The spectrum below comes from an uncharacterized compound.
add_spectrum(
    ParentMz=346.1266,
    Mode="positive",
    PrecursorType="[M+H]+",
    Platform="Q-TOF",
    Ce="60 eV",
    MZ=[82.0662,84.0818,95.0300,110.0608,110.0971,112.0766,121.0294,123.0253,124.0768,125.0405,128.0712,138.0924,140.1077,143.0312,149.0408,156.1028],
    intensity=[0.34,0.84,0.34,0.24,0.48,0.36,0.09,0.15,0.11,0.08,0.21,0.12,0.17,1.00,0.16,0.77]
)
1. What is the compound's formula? C16H18F3NO4
2. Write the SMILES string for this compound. c1ccc(OC(C)C(=O)N2CCCC(C(=O)O)C2)c(C(F)(F)F)c1
